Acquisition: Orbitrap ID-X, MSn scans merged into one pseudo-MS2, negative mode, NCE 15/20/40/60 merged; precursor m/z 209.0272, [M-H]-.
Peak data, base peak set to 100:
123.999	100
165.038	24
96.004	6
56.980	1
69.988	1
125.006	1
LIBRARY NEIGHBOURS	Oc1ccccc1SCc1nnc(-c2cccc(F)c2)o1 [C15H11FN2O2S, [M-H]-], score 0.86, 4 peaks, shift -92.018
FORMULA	C10H10O3S
SMILES	O=C(O)CC1CSc2ccccc2O1
